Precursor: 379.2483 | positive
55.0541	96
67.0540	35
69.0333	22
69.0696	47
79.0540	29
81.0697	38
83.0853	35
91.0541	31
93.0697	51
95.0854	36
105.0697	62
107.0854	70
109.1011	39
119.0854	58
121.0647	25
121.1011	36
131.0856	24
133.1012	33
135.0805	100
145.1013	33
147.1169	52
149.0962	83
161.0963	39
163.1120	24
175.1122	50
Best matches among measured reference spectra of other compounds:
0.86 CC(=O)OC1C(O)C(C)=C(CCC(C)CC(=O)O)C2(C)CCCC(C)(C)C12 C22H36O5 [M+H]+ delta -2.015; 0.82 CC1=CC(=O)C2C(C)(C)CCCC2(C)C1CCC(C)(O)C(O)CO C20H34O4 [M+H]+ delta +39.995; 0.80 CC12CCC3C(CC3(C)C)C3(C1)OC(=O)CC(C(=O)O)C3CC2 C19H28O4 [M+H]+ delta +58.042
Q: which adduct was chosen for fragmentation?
[M+H]+
Which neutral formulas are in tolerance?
C18H30F4N4 (+1.0 ppm), C22H34O5 (+1.1 ppm), C16H27FN10 (+1.6 ppm); 16 CHNOPSFCl formulas within 5 ppm
Chemical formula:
C22H34O5
Seeing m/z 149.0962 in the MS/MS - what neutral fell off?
C12H22O4
Compound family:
Lipids and lipid-like molecules > Prenol lipids > Diterpenoids
Proposed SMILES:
CC(=O)OC1C(=O)C(C)=C(CCC(C)CC(=O)O)C2(C)CCCC(C)(C)C12
Instrument:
Orbitrap ID-X
Energy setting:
60% (normalized)
